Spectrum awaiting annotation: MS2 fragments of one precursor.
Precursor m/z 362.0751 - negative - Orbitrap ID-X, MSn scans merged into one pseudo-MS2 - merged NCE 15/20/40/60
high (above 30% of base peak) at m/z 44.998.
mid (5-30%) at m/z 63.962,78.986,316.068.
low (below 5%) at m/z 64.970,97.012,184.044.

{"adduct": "[M+HCOO]-", "formula": "C13H19NO4S2", "smiles": "C1C(S(C)(=O)=O)CCN1S(=O)(=O)Cc1cccc(C)c1"}
